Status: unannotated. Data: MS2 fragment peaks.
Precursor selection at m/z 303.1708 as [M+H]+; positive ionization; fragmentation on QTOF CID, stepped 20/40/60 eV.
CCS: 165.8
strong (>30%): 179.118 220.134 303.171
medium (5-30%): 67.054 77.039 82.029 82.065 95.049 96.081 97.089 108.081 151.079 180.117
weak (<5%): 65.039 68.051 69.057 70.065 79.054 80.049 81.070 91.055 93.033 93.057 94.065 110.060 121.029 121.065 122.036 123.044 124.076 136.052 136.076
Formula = C17H22N2O3
Smiles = c1cccc(OCCN2CCCC2c2cc(C)no2)c1OC
